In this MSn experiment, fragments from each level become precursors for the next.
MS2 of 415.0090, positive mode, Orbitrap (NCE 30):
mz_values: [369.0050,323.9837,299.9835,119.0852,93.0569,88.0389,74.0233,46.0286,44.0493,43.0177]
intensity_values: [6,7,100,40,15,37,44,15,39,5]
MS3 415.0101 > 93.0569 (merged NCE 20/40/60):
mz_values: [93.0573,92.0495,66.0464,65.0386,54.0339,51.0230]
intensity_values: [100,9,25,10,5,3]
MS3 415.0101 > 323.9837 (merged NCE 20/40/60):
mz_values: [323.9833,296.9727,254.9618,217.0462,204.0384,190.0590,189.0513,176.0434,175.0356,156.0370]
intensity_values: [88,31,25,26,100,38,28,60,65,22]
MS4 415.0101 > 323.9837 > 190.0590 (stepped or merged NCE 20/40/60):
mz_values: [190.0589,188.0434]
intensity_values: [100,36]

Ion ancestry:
C16H14BrF2N2O4+ -(C10H7BrF2NO4)-> C6H7N+
C16H14BrF2N2O4+ -(C2H5NO3)-> C14H9BrF2NO+
{"adduct": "[M+H]+", "formula": "C16H13BrF2N2O4", "smiles": "Fc1cc(Oc2ccc(NC(=O)CC(N)C(=O)O)cc2)c(Br)cc1F"}
